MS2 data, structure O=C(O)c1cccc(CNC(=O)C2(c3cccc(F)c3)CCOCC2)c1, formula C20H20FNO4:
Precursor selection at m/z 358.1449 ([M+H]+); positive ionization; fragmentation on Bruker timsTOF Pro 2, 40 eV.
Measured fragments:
# big peaks [30-100%]
149.0765 [C10H10F+]; 109.0454 [C7H6F+]; 161.0768 [C11H10F+]; 135.0609 [C9H8F+]
# mid-size peaks [5-30%]
179.0872 [C11H12FO+]; 123.0611 [C8H8F+]; 135.0444 [C8H7O2+]; 146.0535 [C10H7F+]; 119.0496 [C8H7O+]; 177.0719 [C11H10FO+]; 121.0452 [C8H6F+]; 151.0930 [C10H12F+]
# small peaks [0-5%]
134.0559; 83.0498 [C5H7O+]; 133.0451 [C9H6F+]; 151.0557 [C9H8FO+]
